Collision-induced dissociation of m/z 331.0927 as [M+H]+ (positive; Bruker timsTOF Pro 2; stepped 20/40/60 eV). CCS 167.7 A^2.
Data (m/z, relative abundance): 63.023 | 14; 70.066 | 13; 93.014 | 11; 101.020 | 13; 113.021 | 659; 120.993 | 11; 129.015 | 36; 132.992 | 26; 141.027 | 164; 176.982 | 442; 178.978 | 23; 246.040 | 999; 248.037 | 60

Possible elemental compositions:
C14H16F2N2O3S (+1.4 ppm), C14H14ClF3N4 (-1.5 ppm), C19H13F3O2 (-4.1 ppm), C15H15N4O3P (-8.3 ppm); 84 CHNOPSFCl formulas within 10 ppm
Q: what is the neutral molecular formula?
C14H16F2N2O3S
Exercise: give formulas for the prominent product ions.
246.040 C10H10F2NO2S+, 176.982 C6H3F2O2S+, 113.021 C6H3F2+
Loss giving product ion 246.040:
C4H7NO
Can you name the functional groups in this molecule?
amide, sulfonamide, benzene ring, pyrrolidine, aryl fluoride
Annotation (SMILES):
O=C(NC1CC1)C1CCCN1S(=O)(=O)c1cccc(F)c1F
